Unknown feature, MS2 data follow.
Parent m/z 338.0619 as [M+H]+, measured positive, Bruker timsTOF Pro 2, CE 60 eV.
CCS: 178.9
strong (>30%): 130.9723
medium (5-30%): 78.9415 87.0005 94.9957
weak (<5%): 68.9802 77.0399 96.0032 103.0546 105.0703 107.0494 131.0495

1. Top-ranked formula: C16H16ClNO3S
2. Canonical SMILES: CN(Cc1ccc(Cl)s1)C(=O)CCc1ccc(C(=O)O)cc1
